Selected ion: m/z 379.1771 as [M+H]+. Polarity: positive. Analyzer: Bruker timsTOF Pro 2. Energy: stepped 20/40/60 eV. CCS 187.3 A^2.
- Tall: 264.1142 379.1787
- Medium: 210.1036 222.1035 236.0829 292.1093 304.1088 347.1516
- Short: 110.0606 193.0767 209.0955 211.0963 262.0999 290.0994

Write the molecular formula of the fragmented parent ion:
C21H23N4O3+
Assigned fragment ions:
304.1088 C18H14N3O2+; 292.1093 C17H14N3O2+; 264.1142 C16H14N3O+; 222.1035 C14H12N3+; 210.1036 C13H12N3+
Assignment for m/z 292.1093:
C17H14N3O2+
Q: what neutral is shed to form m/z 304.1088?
C3H9NO
What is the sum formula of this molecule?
C21H22N4O3
Total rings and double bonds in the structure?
13
Functional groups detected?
amide, lactam, methoxy, benzene ring, imidazole
Annotated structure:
COCCN1CC(C(=O)Nc2cccc(-c3nc4ccccc4[nH]3)c2)CC1=O
